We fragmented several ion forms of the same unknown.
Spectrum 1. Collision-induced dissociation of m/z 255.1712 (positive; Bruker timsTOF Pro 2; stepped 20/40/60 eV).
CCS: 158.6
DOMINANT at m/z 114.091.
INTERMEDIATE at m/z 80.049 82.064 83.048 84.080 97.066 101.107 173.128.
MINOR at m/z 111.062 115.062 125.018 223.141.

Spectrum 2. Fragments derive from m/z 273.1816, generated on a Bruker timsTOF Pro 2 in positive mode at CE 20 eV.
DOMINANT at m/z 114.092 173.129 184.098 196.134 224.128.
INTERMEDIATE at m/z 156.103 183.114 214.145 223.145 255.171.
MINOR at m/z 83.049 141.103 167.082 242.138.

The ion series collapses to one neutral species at 272.1745 from 255.1712 as [M+H-H2O]+; 272.1743 from 273.1816 as [M+H]+.
Based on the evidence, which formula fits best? C13H24N2O4
Main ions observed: from the [M+H]+ precursor, 224.128 C12H18NO3+, 196.134 C11H18NO2+, 184.098 C9H14NO3+, 173.129 C8H17N2O2+, 114.092 C6H12NO+
Q: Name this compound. 1-(3-hydroxy-3-methylbutanoyl)-2-(methoxymethyl)-N-methylpyrrolidine-2-carboxamide
What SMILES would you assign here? CNC(=O)C1(COC)CCCN1C(=O)CC(C)(C)O
